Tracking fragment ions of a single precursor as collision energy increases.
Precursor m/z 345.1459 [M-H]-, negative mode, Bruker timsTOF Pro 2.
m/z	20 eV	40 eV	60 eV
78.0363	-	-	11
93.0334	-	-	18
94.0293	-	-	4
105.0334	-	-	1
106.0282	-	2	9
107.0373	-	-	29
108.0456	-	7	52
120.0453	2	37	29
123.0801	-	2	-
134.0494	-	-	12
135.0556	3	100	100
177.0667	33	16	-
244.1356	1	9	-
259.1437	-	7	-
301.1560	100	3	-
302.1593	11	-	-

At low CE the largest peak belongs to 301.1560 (C17H21N2O3-); by high CE, 135.0556 (C7H7N2O-) is largest.
Fragments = 301.1560 C17H21N2O3-; 177.0667 C9H9N2O2-; 135.0556 C7H7N2O-; 134.0494 C7H6N2O-; 120.0453 C7H6NO-; 108.0456 C6H6NO-; 107.0373 C6H5NO-; 93.0334 C6H5O-
Formula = C18H22N2O5
Smiles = CN1C(=O)COc2ccc(NC(=O)C3(C(=O)O)C(C)(C)C3(C)C)cc21
